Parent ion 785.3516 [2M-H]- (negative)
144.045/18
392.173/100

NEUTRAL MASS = 393.1801
FORMULA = C21H23N5O3
GROUPS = amide, lactam, benzene ring, pyridine, pyrazole
SMILES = Cc1c(C2C(CNC(=O)c3cccc4ccc(O)nc34)CC(=O)N2C)cnn1C
INSTRUMENT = Bruker timsTOF Pro 2
COLLISION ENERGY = 60 eV
CCS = 267.2
